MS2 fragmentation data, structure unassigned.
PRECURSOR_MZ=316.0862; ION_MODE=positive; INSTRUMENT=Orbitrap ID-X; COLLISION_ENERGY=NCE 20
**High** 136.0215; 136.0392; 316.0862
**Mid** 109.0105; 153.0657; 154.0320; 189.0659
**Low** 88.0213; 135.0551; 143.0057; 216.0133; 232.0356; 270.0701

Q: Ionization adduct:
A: [M+H]+
Q: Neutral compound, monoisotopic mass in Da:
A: 315.0790
Q: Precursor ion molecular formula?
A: C14H14N5O2S+
Q: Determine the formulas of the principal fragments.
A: 153.0657 C7H9N2O2+, 136.0392 C7H6NO2+
Q: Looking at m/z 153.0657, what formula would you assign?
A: C7H9N2O2+
Q: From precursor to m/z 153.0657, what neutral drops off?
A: C7H5N3S
Q: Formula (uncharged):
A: C14H13N5O2S
Q: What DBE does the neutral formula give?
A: 11
Q: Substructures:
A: amide, methoxy, pyridine, thiophene
Q: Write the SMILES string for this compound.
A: COc1ncccc1C(=O)NCc1cn(-c2ccsc2)nn1
Q: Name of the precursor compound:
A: 2-methoxy-N-{[1-(thiophen-3-yl)-1H-1,2,3-triazol-4-yl]methyl}pyridine-3-carboxamide
